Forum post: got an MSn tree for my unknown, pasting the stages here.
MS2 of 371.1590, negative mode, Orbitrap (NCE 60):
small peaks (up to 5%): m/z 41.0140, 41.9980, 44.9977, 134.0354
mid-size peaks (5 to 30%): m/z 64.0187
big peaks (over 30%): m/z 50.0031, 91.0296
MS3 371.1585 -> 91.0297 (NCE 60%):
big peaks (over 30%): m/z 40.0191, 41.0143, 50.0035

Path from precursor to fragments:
C16H19N8O3- -(C11H16N6O3)-> C5H3N2-
Adduct: [M+HCOO]-
What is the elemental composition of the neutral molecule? C15H18N8O
SMILES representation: CN1CC(NC(=O)c2ccn3nnnc3c2)C(c2cncn2C)C1
